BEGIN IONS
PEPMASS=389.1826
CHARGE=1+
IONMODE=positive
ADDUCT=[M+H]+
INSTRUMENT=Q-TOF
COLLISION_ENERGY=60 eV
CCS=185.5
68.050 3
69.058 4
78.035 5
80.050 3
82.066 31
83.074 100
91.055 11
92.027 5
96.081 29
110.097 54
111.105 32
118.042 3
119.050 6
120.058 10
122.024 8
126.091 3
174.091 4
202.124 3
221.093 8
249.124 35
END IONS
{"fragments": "249.124 C13H17N2O3+, 110.097 C7H12N+, 83.074 C5H9N+", "formula": "C19H24N4O5", "groups": "tertiary amine, nitro, benzene ring, piperidine", "smiles": "O=[N+]([O-])c1ccccc1OCCN1CCCCC1c1nnc(C2CCCO2)o1"}
